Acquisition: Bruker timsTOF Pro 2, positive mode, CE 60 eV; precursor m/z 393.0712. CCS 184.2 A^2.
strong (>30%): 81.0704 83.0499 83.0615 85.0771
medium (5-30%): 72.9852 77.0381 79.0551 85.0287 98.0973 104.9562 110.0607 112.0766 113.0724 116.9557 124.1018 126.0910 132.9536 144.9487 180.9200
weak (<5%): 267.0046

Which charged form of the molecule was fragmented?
[M+H]+
For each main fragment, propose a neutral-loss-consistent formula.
180.9200 C4H2ClO2S2+, 124.1018 C7H12N2+, 85.0771 C4H9N2+, 83.0615 C4H7N2+, 83.0499 C5H7O+, 81.0704 C6H9+, 79.0551 C6H7+, 77.0381 C6H5+
Seeing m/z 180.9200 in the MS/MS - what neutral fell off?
C11H20N2O2
Formula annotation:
C15H21ClN2O4S2
Identify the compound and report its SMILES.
O=C(CCC1CCOC1)N1CCN(S(=O)(=O)c2ccc(Cl)s2)CC1
